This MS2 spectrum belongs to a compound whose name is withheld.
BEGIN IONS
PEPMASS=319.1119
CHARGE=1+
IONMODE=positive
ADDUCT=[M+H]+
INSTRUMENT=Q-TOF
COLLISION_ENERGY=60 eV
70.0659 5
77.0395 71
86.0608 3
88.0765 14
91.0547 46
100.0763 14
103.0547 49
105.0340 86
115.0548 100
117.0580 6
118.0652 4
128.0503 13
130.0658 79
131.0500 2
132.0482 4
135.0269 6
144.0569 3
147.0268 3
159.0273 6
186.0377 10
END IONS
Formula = C16H18N2O3S
Groups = amide, thioether, benzene ring, morpholine
Smiles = O=C(CSCc1cc(-c2ccccc2)on1)N1CCOCC1
